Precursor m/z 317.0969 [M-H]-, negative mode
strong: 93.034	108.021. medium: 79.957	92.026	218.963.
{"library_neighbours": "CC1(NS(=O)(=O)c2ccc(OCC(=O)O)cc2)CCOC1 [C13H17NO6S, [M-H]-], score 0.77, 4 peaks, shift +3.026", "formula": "C16H18N2O3S", "fragments": "93.034 C6H5O-, 92.026 C6H4O-, 79.957 O3S-", "rdbe": "9", "groups": "phenol, sulfonamide, benzene ring, pyridine, piperidine", "smiles": "N1(S(=O)(=O)c2ccccc2O)CCC(c2ccncc2)CC1", "name": "2-{[4-(pyridin-4-yl)piperidin-1-yl]sulfonyl}phenol", "instrument": "Bruker timsTOF Pro 2", "collision_energy": "60 eV", "ccs": "181.6"}
